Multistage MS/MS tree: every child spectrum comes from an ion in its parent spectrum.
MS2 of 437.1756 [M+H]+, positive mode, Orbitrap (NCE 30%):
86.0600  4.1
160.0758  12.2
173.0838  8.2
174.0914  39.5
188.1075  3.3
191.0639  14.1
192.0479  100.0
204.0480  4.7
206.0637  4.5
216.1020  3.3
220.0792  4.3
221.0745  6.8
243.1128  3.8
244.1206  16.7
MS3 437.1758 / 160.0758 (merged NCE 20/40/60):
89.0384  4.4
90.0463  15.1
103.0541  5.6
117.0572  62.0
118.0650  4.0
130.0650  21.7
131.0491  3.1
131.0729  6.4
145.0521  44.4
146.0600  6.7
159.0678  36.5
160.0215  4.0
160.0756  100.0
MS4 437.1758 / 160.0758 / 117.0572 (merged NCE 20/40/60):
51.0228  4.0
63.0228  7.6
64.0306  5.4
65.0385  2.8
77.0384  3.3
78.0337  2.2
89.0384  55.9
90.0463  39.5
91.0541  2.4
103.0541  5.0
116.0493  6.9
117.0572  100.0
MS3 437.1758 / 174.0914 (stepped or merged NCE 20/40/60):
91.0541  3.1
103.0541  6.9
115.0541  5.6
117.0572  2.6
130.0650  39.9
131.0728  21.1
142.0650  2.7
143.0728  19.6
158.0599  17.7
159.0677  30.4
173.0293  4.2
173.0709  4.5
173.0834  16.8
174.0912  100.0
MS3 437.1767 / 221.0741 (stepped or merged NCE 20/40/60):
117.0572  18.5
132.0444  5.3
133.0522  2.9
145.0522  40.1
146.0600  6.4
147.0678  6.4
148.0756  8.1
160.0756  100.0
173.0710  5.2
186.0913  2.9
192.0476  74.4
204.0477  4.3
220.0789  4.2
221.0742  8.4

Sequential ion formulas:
C22H25N6O2S+, minus C12H15N5OS gives C10H10NO+, minus C2H3O gives C8H7N+
C22H25N6O2S+, minus C11H13N5OS gives C11H12NO+
1. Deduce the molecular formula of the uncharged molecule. C22H24N6O2S
2. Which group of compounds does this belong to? Tetrazoles
3. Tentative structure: c1(CCNC(=O)C(C)Sc2nnnn2-c2cccc(C)c2)c[nH]c2cc(OC)ccc12
